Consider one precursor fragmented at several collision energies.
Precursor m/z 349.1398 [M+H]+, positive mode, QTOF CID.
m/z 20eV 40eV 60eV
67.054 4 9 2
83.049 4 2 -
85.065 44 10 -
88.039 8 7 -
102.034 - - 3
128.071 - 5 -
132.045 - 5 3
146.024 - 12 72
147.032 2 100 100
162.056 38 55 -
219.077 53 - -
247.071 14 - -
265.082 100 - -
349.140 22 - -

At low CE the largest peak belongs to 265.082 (C12H13N2O5+); by high CE, 147.032 (C8H5NO2+) is largest.
Main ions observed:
265.082 C12H13N2O5+; 247.071 C12H11N2O4+; 219.077 C11H11N2O3+; 162.056 C9H8NO2+; 147.032 C8H5NO2+; 146.024 C8H4NO2+; 85.065 C5H9O+
What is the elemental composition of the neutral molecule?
C17H20N2O6
Give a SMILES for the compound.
COc1cc(C#N)ccc1OCC(=O)N(CC(=O)O)C1CCOCC1
